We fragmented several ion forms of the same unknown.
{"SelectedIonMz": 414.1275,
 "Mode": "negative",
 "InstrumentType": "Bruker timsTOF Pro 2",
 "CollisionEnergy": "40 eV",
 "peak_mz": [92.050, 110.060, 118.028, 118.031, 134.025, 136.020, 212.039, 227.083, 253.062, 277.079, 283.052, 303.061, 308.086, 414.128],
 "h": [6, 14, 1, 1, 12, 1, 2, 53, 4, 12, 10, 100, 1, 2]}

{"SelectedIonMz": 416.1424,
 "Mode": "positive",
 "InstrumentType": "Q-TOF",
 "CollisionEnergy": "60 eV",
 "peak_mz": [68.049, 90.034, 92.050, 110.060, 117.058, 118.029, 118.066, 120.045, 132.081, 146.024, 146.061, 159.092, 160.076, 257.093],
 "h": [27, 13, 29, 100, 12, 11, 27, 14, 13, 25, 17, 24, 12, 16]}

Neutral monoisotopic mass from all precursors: 415.1348 from 414.1275 as [M-H]-; 415.1351 from 416.1424 as [M+H]+.
Question: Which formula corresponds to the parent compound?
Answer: C21H19F2N3O4
Question: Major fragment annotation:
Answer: from the [M+H]+ precursor, 146.061 C9H8NO+, 118.066 C8H8N+, 110.060 C6H8NO+, 92.050 C6H6N+, 68.049 C4H6N+
Question: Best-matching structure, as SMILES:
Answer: c1ccc(C(=O)Nc2cccc(OC(F)F)c2)cc1NC(=O)Cc1c(C)noc1C
